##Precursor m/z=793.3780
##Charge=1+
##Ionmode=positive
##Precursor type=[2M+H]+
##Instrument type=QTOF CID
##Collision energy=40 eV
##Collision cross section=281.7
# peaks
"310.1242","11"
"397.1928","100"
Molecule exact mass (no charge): 396.1849. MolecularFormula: C23H25FN2O3. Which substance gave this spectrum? N-[3-fluoro-4-(morpholine-4-carbonyl)phenyl]-1-methyl-1,2,3,4-tetrahydronaphthalene-1-carboxamide. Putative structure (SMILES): CC1(C(=O)Nc2ccc(C(=O)N3CCOCC3)c(F)c2)CCCc2ccccc21.
